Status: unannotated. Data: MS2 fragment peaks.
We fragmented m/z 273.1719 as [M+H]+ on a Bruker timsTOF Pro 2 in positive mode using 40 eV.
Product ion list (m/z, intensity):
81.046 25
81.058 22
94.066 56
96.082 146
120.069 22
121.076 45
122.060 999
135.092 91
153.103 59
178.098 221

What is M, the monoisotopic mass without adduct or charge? 272.1637. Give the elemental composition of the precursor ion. C15H21N4O+. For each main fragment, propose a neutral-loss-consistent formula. 178.098 C9H12N3O+; 153.103 C8H13N2O+; 135.092 C8H11N2+; 122.060 C7H8NO+; 96.082 C6H10N+. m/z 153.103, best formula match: C8H13N2O+. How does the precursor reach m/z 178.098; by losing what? C6H9N. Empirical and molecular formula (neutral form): C15H20N4O. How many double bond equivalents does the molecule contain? 8. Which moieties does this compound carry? amide; imidazole. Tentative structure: Cc1ccc(C(=O)NCC2CCc3nccn3C2)n1C. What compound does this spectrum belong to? N-({5H,6H,7H,8H-imidazo[1,2-a]pyridin-6-yl}methyl)-1,5-dimethyl-1H-pyrrole-2-carboxamide.
